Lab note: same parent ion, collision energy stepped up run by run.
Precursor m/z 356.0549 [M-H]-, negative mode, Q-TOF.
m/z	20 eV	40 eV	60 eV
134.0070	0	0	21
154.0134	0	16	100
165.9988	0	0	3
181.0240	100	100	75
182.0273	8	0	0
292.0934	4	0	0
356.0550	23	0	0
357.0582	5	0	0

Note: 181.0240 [C8H6FN2S-] is the top peak at low CE, replaced by 154.0134 [C7H5FNS-] once the energy is high.
FORMULA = C14H16FN3O3S2
SMILES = Cc1cc2sc(NC(=O)NC3(C)CCS(=O)(=O)C3)nc2cc1F
